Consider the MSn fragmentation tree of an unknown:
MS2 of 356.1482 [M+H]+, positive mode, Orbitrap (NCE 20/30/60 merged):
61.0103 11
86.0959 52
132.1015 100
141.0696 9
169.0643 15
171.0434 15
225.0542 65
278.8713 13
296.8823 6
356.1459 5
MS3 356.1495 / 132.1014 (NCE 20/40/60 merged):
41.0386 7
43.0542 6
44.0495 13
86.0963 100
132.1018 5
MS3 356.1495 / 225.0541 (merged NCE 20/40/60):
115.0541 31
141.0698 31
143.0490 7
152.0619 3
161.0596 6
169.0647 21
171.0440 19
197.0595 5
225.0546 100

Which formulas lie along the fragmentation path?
C20H22NO5+, minus C14H8O3 gives C6H14NO2+
C20H22NO5+, minus C6H13NO2 gives C14H9O3+
1. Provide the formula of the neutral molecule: C20H21NO5
2. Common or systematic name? N-[(3-HYDROXY-6-OXO-6H-BENZO[C]CHROMEN-4-YL)METHYL]-L-LEUCINE
3. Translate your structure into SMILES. CC(C)CC(NCc1c(O)ccc2c1oc(=O)c1ccccc12)C(=O)O
